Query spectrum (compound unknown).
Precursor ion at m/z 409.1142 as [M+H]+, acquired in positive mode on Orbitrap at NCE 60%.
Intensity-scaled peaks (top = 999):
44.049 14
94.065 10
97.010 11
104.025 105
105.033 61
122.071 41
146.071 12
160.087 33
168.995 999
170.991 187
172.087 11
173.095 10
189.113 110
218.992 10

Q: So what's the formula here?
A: C18H18F2N4O3S
Q: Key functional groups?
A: amide; aniline nitrogen; benzene ring; pyrrolidine
Q: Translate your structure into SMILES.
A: C1C2CN(c3cnccn3)CC2CN1C(=O)c1ccccc1S(=O)(=O)C(F)F
